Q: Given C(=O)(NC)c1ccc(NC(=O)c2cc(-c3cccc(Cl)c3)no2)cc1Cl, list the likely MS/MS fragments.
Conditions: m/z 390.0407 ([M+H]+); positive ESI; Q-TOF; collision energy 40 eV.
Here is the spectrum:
111.000  9 [C6H4Cl+]; 150.011  31 [C8H5ClN+]; 154.006  29 [C7H5ClNO+]; 154.990  9; 155.038  4 [C7H8ClN2+]; 178.006  100 [C9H5ClNO+]; 179.985  33 [C8H3ClNO2+]; 185.048  2 [C8H10ClN2O+]; 206.001  2 [C10H5ClNO2+]; 211.027  16 [C9H8ClN2O2+]; 358.999  4 [C17H9Cl2N2O3+]
CCS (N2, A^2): 201.2
